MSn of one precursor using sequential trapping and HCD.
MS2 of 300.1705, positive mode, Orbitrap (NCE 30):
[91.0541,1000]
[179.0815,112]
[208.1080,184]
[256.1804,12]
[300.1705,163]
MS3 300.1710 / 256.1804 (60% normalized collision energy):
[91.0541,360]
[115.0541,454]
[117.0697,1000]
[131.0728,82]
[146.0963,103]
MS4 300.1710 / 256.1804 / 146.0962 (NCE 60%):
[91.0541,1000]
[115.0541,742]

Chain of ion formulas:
C17H22N3O2+, minus CO2 gives C16H22N3+
Which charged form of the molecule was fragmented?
[M+H]+
Formula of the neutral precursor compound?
C17H21N3O2
Compound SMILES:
Cn1c(=O)cc(N2CCCCC2)n(Cc2ccccc2)c1=O
